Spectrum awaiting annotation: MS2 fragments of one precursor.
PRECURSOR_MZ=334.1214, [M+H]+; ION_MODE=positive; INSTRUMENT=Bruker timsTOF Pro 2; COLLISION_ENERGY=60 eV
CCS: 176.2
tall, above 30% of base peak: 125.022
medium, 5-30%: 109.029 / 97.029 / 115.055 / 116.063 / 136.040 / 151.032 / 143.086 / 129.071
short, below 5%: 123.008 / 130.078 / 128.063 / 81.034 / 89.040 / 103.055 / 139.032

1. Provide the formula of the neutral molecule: C18H20ClNO3
2. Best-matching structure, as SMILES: CC1(C)C(c2ccc(Cl)cc2)CCN1Cc1ccoc1C(=O)O
3. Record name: 3-{[3-(4-chlorophenyl)-2,2-dimethylpyrrolidin-1-yl]methyl}furan-2-carboxylic acid
